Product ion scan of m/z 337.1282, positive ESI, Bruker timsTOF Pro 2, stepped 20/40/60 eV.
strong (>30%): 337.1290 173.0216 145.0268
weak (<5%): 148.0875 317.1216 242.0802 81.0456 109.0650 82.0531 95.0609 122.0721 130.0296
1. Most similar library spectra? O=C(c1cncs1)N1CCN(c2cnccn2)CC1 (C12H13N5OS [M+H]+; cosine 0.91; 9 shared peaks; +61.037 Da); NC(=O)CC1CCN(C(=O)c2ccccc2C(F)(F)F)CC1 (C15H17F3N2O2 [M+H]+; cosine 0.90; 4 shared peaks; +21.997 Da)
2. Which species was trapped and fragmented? [M+H]+
3. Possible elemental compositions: C12H17N8O2P (-0.8 ppm), C16H15F3N4O (+3.4 ppm), C13H19F3N4OS (-6.7 ppm), C11H22F2O9 (-6.7 ppm); 68 CHNOPSFCl formulas within 10 ppm
4. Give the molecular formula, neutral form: C16H15F3N4O
5. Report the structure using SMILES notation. O=C(c1ccccc1C(F)(F)F)N1CCN(c2cnccn2)CC1
